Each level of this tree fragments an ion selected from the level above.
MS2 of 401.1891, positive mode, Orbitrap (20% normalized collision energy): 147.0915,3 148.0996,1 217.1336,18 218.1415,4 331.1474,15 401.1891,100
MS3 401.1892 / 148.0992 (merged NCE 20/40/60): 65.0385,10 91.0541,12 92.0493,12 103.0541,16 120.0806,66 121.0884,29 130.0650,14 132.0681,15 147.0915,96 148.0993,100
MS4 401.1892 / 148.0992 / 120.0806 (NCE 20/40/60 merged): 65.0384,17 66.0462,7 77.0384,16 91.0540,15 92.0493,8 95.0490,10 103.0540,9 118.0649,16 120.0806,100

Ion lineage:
C22H29N2O3S+, minus C13H17O3S gives C9H12N2+, minus CH2N gives C8H10N+
adduct	[M+H]+
formula	C22H28N2O3S
smiles	c12ccc(NS(=O)(=O)c3cc(C)c(C)cc3C)cc1N(C(=O)C(C)C)CCC2
